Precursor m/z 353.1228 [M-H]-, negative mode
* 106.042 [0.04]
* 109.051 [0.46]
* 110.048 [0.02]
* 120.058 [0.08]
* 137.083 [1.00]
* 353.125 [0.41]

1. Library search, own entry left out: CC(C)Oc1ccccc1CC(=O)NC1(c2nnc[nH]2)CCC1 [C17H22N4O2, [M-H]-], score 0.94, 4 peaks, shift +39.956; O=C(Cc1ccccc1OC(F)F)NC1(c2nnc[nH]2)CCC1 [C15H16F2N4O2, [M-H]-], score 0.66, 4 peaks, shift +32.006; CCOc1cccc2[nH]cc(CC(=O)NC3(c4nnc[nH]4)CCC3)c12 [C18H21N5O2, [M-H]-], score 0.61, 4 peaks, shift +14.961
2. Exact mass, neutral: 354.1304
3. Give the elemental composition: C16H17F3N4O2
4. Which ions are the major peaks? 137.083 C6H9N4-, 109.051 C4H5N4-
5. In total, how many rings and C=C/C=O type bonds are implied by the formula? 9
6. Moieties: amide, benzene ring, trifluoromethyl
7. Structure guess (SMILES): O=C(Cc1cccc(OCC(F)(F)F)c1)NC1(c2nnc[nH]2)CCC1
8. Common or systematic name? N-[1-(4H-1,2,4-triazol-3-yl)cyclobutyl]-2-[3-(2,2,2-trifluoroethoxy)phenyl]acetamide
9. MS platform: Bruker timsTOF Pro 2
10. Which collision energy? stepped 20/40/60 eV
11. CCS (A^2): 184.6
